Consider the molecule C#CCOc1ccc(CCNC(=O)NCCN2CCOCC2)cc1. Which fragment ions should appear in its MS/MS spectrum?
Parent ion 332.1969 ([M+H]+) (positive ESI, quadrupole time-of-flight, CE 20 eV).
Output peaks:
HIGH (> 30 %): [131.118 / 157.098 / 245.129 / 332.198]
MID (5–30 %): [114.091 / 159.081]
LOW (≤ 5 %): [176.107]
